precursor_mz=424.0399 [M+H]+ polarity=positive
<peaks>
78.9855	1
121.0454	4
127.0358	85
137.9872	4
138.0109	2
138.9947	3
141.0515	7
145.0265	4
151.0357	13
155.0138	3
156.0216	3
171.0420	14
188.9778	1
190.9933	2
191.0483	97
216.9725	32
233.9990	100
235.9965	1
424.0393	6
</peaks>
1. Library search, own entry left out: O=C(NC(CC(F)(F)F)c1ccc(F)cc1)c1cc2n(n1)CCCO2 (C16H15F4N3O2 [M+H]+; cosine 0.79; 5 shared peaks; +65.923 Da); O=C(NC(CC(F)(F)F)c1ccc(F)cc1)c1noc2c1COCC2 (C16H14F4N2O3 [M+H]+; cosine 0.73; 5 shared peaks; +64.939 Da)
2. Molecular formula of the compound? C17H14ClF4NO3S
3. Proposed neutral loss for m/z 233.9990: C9H6F4
4. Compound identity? 2-chloro-5-methanesulfonyl-N-[1,1,1-trifluoro-2-(4-fluorophenyl)propan-2-yl]benzamide
5. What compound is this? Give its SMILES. CC(NC(=O)c1cc(S(C)(=O)=O)ccc1Cl)(c1ccc(F)cc1)C(F)(F)F
6. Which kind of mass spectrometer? Bruker timsTOF Pro 2
7. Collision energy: stepped 20/40/60 eV
8. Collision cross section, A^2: 188.7
